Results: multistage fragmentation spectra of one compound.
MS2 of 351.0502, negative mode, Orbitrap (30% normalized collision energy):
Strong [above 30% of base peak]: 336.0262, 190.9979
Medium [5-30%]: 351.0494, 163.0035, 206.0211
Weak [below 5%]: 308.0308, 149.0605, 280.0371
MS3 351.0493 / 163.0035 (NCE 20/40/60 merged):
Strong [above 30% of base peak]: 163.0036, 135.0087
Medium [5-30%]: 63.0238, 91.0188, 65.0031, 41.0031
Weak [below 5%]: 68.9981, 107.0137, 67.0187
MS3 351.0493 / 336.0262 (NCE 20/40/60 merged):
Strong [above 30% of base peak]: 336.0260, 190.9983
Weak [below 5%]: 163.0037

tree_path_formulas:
C19H11O7-, minus C11H8O3 gives C8H3O4-
C19H11O7-, minus CH3 gives C18H8O7-
What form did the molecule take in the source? [M-H]-
Empirical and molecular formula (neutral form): C19H12O7
Anyone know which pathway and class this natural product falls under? Shikimates and Phenylpropanoids / Coumarins / Simple coumarins
State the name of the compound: Daphnoretin
Structure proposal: COc1cc2cc(Oc3ccc4ccc(=O)oc4c3)c(=O)oc2cc1O
